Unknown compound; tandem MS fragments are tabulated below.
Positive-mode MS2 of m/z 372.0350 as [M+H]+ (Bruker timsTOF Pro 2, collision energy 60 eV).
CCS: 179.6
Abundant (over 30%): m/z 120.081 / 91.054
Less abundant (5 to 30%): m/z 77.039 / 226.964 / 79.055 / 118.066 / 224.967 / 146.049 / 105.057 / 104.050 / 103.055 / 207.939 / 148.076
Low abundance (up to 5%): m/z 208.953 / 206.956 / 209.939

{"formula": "C17H14BrN3O2", "name": "2-(6-bromo-4-oxo-3,4-dihydroquinazolin-3-yl)-N-methyl-N-phenylacetamide", "smiles": "CN(C(=O)Cn1cnc2ccc(Br)cc2c1=O)c1ccccc1"}
